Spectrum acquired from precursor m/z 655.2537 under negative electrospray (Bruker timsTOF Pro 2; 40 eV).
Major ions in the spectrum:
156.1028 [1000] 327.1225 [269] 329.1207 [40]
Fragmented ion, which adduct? [2M-H]-
Which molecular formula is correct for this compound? C14H21ClN4O3
Assigned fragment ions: 156.1028 C8H14NO2-
Calculate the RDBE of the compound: 6
Does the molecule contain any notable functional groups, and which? carboxylic acid; urea; piperidine; pyrazole; aryl chloride
Write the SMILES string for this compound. C1CCC(CCC(=O)O)N(C(=O)NCc2nn(C)cc2Cl)C1
What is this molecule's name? 3-(1-{[(4-chloro-1-methyl-1H-pyrazol-3-yl)methyl]carbamoyl}piperidin-2-yl)propanoic acid
